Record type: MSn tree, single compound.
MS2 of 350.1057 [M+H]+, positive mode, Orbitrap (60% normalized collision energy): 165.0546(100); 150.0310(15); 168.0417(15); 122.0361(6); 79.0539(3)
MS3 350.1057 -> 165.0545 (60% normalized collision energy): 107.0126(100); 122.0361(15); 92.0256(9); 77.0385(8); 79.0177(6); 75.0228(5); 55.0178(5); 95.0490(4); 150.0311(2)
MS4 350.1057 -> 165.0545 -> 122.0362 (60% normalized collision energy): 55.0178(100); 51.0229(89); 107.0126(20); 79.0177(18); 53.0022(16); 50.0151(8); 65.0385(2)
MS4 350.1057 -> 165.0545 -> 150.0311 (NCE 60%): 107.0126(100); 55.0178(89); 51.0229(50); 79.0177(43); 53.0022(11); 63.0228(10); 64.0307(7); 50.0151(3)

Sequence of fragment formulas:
C17H20NO5S+ -(C8H11NO2S)-> C9H9O3+ -(C2H3O)-> C7H6O2+
C17H20NO5S+ -(C8H11NO2S)-> C9H9O3+ -(CH3)-> C8H6O3+
- Formula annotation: C17H19NO5S
- Suggested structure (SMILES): CCOC(=O)c1sc(NC(=O)c2c(OC)cccc2OC)cc1C
